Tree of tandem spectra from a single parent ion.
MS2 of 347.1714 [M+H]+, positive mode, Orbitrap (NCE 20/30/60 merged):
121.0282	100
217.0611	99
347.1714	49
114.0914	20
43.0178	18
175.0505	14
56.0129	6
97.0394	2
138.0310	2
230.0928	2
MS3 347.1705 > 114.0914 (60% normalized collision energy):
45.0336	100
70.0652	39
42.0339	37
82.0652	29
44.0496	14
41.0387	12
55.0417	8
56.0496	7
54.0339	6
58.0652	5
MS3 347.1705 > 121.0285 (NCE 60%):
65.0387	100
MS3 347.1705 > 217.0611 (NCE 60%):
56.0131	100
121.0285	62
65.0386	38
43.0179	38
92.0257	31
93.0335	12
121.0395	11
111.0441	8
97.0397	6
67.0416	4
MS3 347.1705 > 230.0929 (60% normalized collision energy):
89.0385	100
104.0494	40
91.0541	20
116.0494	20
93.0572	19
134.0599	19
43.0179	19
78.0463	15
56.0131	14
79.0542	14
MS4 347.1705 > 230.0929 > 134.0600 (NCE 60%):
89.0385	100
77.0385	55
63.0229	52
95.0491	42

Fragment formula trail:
C17H23N4O4+ -(C11H11N3O3)-> C6H12NO+
C17H23N4O4+ -(C10H18N4O2)-> C7H5O2+
C17H23N4O4+ -(C6H14N2O)-> C11H9N2O3+
C17H23N4O4+ -(C5H11NO2)-> C12H12N3O2+ -(C4H4N2O)-> C8H8NO+
formula: C17H22N4O4
smiles: n1c(COc2ccccc2C(=O)NCC2CN(C)CCO2)noc1C
